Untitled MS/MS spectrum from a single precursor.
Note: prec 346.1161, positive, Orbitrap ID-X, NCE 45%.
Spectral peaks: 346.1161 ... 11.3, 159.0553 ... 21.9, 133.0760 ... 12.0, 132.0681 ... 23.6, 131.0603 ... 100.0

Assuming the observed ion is [M+H]+, M is 346.1161 - 1.0073 = 345.1088 Da.
Of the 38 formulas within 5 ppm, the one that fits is C18H14F3N3O (-0.2 ppm, RDBE 12).
Interpretation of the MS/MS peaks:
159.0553 C9H7N2O+, loss of C9H8F3N
133.0760 C8H9N2+, loss of C10H6F3NO
132.0681 C8H8N2+, loss of C10H7F3NO
131.0603 C8H7N2+, loss of C10H8F3NO
Fragment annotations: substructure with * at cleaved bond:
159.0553 *C(=O)Cc1c[nH]c2ncccc12
133.0760 *Cc1c[nH]c2ncccc12
132.0681 *Cc1c[nH]c2ncccc12
131.0603 *Cc1c[nH]c2ncccc12
Result: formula C18H14F3N3O, SMILES c1[nH]c2ncccc2c1CC(=O)N1CCc2c1cccc2C(F)(F)F
